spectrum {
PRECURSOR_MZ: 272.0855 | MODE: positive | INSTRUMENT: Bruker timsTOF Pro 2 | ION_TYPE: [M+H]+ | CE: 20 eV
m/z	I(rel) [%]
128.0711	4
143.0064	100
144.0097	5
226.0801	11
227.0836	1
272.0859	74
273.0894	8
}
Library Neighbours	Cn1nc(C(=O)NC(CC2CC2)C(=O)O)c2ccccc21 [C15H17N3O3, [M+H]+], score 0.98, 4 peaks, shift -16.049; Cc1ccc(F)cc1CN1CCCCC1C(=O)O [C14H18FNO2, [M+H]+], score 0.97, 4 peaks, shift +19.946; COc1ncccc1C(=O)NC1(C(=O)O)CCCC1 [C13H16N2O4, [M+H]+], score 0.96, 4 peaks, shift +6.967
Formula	C13H15ClFNO2
Smiles	O=C(O)C1CCCCN1Cc1ccc(Cl)cc1F
Name	1-[(4-chloro-2-fluorophenyl)methyl]piperidine-2-carboxylic acid
